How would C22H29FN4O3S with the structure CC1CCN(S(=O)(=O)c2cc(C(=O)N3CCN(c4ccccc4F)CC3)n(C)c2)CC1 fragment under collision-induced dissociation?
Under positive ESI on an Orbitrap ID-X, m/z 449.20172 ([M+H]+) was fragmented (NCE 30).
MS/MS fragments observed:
strong (above 30% of base peak) at m/z 269.09537.
medium (5-30%) at m/z 286.13518	346.12174	172.00582	124.03868.
weak (below 5%) at m/z 207.09271	98.09590	449.20052	108.04377	243.09272	350.09695.
